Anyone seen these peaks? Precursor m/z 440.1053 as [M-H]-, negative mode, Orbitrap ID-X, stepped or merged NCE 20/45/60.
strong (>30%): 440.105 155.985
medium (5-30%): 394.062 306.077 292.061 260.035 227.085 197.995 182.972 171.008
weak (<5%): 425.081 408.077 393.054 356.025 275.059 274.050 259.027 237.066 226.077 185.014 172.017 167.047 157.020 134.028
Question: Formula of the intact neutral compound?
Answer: C19H24ClN3O5S
Question: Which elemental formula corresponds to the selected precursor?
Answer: C19H23ClN3O5S-
Question: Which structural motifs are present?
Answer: amide, methoxy, sulfonamide, benzene ring, pyrrolidine, aryl chloride
Question: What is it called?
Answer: N-(5-CHLORO-2,4-DIMETHOXYPHENYL)-3,5-DIMETHYL-4-(PYRROLIDINE-1-SULFONYL)-1H-PYRROLE-2-CARBOXAMIDE
Question: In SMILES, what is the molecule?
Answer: COc1cc(OC)c(NC(=O)c2[nH]c(C)c(S(=O)(=O)N3CCCC3)c2C)cc1Cl
